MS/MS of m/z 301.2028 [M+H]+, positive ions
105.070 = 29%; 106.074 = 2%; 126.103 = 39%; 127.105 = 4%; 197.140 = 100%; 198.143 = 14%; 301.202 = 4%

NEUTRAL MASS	300.1950
CANDIDATE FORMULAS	C9H26ClFN8 (+0.7 ppm), C17H24N4O (+1.7 ppm), C14H25FN4O2 (-2.1 ppm), C14H28N4OS (-9.5 ppm); 11 CHNOPSFCl formulas within 10 ppm
FORMULA	C17H24N4O
FRAGMENTS	197.140 C9H17N4O+; 126.103 C6H12N3+; 105.070 C8H9+
SMILES	Cc1nn(C)c(C)c1NC(=O)CN(C)C(C)c1ccccc1
INSTRUMENT	Bruker timsTOF Pro 2
COLLISION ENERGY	20 eV
CCS	172.5
